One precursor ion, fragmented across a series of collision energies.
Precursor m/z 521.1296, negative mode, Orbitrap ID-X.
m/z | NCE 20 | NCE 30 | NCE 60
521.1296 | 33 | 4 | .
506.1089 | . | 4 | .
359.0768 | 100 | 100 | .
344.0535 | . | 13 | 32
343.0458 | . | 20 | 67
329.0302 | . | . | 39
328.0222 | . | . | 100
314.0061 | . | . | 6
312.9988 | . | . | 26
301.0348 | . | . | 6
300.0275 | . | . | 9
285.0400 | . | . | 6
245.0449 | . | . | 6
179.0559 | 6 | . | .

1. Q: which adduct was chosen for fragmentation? [M-H]-
2. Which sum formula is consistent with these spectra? C24H26O13
3. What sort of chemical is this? Phenylpropanoids and polyketides > Isoflavonoids
4. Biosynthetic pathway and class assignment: Shikimates and Phenylpropanoids > Isoflavonoids > Isoflavones
5. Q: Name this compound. Iridin
6. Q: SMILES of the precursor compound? COc1cc(-c2coc3cc(OC4OC(CO)C(O)C(O)C4O)c(OC)c(O)c3c2=O)cc(O)c1OC
